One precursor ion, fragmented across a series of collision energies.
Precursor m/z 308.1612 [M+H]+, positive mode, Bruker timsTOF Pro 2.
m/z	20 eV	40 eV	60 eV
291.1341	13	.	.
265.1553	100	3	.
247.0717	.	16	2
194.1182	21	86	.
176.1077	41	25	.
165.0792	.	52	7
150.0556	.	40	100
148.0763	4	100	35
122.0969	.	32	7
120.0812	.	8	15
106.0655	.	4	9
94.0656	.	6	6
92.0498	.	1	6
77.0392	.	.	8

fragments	291.1341 C15H19N2O4+, 265.1553 C14H21N2O3+, 247.0717 C12H11N2O4+, 194.1182 C11H16NO2+, 176.1077 C11H14NO+, 165.0792 C9H11NO2+, 148.0763 C9H10NO+, 122.0969 C8H12N+
formula	C15H21N3O4
smiles	CCN(CC)c1ccc(C(=O)OC(C)C(=O)NC(N)=O)cc1
